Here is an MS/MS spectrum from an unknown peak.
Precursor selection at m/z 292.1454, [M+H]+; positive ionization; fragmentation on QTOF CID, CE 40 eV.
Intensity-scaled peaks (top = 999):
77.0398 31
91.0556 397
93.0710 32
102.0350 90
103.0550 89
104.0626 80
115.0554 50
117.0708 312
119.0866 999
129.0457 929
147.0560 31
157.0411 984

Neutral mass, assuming [M+H]+: 292.1454 - 1.0073 = 291.1381 Da.
Searched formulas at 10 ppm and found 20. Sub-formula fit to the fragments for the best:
C15H18FN3O2 -0.6 ppm, 100%
C18H17N3O +3.3 ppm, 100%
C15H21N3OS -8.3 ppm, 100%
Fragment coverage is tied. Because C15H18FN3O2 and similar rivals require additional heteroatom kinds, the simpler C18H17N3O is chosen (+3.3 ppm; RDBE 12).
Main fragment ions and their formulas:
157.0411 C9H5N2O+, loss of C9H13N
129.0457 C8H5N2+, loss of C10H13NO
119.0866 C9H11+, loss of C9H7N3O
117.0708 C9H9+, loss of C9H9N3O
104.0626 C8H8+, loss of C10H10N3O
103.0550 C8H7+, loss of C10H11N3O
91.0556 C7H7+, loss of C11H11N3O; benzyl/tropylium
The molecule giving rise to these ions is Cc1ccc(CCNC(=O)c2ccc3nccnc3c2)cc1 (C18H17N3O).
